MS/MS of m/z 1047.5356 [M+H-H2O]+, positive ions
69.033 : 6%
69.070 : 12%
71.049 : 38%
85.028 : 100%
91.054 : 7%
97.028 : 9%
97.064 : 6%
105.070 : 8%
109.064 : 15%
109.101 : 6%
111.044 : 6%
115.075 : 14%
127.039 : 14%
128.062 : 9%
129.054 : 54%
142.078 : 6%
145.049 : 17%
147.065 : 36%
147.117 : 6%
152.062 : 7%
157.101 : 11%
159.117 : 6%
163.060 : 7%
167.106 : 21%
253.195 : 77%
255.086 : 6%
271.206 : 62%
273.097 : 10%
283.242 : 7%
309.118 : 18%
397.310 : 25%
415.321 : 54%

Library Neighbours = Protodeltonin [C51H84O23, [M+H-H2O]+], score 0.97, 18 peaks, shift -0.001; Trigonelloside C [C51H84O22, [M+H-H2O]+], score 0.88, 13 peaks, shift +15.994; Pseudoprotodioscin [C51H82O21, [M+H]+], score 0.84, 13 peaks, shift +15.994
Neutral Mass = 1064.5403
Formula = C51H84O23
Precursor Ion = C51H83O22+
Class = Lipids and lipid-like molecules > Steroids and steroid derivatives
Name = Protogracillin
Smiles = CC(CCC1(O)OC2CC3C4CC=C5CC(OC6OC(CO)C(O)C(OC7OC(CO)C(O)C(O)C7O)C6OC6OC(C)C(O)C(O)C6O)CCC5(C)C4CCC3(C)C2C1C)COC1OC(CO)C(O)C(O)C1O
Main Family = Dioscoreaceae
Instrument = Orbitrap ID-X, MSn scans merged into one pseudo-MS2
Collision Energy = stepped or merged NCE 20/30/40/60
